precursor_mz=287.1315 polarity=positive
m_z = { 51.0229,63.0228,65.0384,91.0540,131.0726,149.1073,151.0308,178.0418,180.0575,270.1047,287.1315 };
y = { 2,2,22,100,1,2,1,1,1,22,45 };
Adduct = [M+H]+
Neutral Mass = 286.1237
Candidate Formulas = C14H22O4S (+1.2 ppm), C13H20FN2O2P (-1.5 ppm), C17H19ClN2 (+1.9 ppm), C11H23FO5S (-2.8 ppm), C11H20F2O6 (+5.0 ppm); 16 CHNOPSFCl formulas within 5 ppm
Formula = C17H19ClN2
Diagnostic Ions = 91.0540 = benzyl/tropylium
Smiles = NC1CN(Cc2ccccc2)CC1c1ccc(Cl)cc1
Name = (3R,4S)-1-Benzyl-4-(4-chlorophenyl)pyrrolidin-3-amine
Instrument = Orbitrap ID-X, MSn scans merged into one pseudo-MS2
Collision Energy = merged NCE 20/30/40/60
